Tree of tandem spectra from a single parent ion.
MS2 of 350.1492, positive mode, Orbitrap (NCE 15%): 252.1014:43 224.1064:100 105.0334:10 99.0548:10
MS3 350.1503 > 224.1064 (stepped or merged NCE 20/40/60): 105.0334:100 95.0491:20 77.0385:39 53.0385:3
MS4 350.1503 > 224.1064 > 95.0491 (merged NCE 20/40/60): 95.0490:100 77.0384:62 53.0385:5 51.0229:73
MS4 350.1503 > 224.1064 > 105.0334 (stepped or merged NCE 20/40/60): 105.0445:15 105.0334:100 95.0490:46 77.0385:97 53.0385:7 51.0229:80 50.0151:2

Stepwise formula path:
C20H20N3O3+ -(C5H6N2O2)-> C15H14NO+ -(C8H9N)-> C7H5O+
Q: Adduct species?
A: [M+H]+
Q: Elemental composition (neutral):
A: C20H19N3O3
Q: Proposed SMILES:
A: Cc1cc(NC(=O)C(Cc2ccccc2)NC(=O)c2ccccc2)no1
